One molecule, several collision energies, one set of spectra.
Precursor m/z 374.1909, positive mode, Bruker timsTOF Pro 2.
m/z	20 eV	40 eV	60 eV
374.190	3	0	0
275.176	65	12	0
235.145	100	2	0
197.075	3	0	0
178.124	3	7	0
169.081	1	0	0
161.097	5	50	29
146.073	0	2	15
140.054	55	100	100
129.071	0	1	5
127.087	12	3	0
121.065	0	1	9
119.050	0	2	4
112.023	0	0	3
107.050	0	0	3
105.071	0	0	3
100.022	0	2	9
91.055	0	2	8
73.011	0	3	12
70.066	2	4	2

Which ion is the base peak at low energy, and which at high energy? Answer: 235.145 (C13H19N2O2+) and 140.054 (C7H10NS+), respectively.
adduct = [M+H]+
formula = C20H27N3O2S
smiles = COc1ccc(C2CCCN2C(=O)CNC(C)(C)c2ncc(C)s2)cc1
